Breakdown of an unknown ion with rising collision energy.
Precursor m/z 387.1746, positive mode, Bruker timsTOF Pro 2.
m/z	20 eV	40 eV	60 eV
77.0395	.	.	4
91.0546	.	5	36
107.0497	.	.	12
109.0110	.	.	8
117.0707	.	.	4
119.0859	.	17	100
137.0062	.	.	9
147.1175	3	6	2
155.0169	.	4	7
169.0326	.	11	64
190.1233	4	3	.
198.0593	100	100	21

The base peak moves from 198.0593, C9H12NO2S+, at the lowest energy to 119.0859, C9H11+, at the highest.
Which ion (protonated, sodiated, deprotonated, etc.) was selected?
[M+H]+
Exercise: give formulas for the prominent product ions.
198.0593 C9H12NO2S+, 169.0326 C8H9O2S+, 119.0859 C9H11+, 91.0546 C7H7+
Empirical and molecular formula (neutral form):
C21H26N2O3S
Structure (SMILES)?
Cc1ccc(CC(C)NC(=O)N2CCS(=O)(=O)c3ccccc3C2)c(C)c1
